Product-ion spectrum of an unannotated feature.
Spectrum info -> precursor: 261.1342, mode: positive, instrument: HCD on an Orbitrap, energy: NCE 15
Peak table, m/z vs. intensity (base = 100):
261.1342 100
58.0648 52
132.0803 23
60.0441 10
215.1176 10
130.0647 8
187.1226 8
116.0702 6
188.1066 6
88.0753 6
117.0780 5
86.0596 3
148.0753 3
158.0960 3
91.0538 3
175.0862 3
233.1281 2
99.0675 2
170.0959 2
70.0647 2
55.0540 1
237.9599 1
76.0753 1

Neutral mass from [M+H]+: 261.1342 - 1.0073 = 260.1269 Da.
Of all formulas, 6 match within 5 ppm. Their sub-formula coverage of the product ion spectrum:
C13H16N4O2 -1.5 ppm, 99%
C8H17ClN8 +1.7 ppm, 38%
C8H16F4N4O +3.5 ppm, 65%
C8H16F4N4O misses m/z 116.0702; C13H16N4O2 gets it as C5H10NO2+.
Of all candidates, C13H16N4O2 explains the product ions best (-1.5 ppm, RDBE 8).
Annotated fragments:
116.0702 C5H10NO2+, loss of C8H7N3
88.0753 C4H10NO+, loss of C9H7N3O
86.0596 C4H8NO+, loss of C9H9N3O
60.0441 C2H6NO+, loss of C11H11N3O
58.0648 C3H8N+, loss of C10H9N3O2
With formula C13H16N4O2, the structure that explains the spectrum is CC(O)CNC(=O)Cn1cc(-c2ccccc2)nn1.
